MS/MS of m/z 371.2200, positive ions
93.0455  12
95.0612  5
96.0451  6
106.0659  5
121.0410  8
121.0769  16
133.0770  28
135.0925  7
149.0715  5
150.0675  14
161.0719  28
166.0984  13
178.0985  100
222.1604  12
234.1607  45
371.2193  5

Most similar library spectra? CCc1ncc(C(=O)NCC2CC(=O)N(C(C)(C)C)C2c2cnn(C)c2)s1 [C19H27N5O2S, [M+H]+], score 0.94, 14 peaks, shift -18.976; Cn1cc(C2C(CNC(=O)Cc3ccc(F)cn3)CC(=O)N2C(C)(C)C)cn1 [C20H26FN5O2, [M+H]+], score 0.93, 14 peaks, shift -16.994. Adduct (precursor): [M+H]+. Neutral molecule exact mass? 370.2117. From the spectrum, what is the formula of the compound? C19H26N6O2. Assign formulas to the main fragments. 234.1607 C13H20N3O+; 178.0985 C9H12N3O+; 166.0984 C8H12N3O+; 161.0719 C9H9N2O+; 150.0675 C7H8N3O+; 133.0770 C8H9N2+; 121.0769 C7H9N2+; 93.0455 C5H5N2+. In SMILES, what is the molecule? Cc1cnc(C(=O)NCC2CC(=O)N(C(C)(C)C)C2c2cnn(C)c2)cn1. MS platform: Bruker timsTOF Pro 2. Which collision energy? stepped 20/40/60 eV. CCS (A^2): 190.8.
